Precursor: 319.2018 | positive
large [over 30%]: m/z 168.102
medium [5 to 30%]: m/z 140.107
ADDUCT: [M+H]+
FORMULA: C18H26N2O3
FRAGMENTS: 168.102 C9H14NO2+; 140.107 C8H14NO+
SMILES: CCOc1ccccc1CNC(=O)CN1CCCCCCC1=O
INSTRUMENT: Orbitrap ID-X
COLLISION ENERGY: NCE 15%
